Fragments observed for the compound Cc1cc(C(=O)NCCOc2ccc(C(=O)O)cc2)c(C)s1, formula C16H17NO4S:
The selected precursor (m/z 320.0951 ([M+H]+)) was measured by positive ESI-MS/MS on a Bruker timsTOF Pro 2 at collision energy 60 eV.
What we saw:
S over 30% | 111.0270 [C6H7S+]	139.0220 [C7H7OS+]
M 5 to 30% | 67.0553 [C5H7+]	70.9961	77.0396 [C6H5+]	78.0470 [C6H6+]
W up to 5% | 65.0398 [C5H5+]	85.0116	182.0644 [C9H12NOS+]
Ion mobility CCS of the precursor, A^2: 179.8
